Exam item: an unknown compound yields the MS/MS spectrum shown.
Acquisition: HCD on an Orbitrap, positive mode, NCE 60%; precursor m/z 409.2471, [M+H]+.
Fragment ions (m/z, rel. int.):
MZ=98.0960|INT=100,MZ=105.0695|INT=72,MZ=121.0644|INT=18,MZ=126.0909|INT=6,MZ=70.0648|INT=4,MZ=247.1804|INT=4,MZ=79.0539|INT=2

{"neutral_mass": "408.2413", "precursor_ion": "C25H33N2O3+", "fragments": "121.0644 C8H9O+, 105.0695 C8H9+, 98.0960 C6H12N+", "diagnostic_ions": "121.0644 = methoxybenzyl", "formula": "C25H32N2O3", "rdbe": "11", "groups": "amide, methoxy, benzene ring, piperidine", "name": "1-[3-(4-METHOXYPHENYL)PROPANOYL]-3-METHYL-N-[(2-METHYLPHENYL)METHYL]PIPERIDINE-3-CARBOXAMIDE", "smiles": "COc1ccc(CCC(=O)N2CCCC(C)(C(=O)NCc3ccccc3C)C2)cc1"}
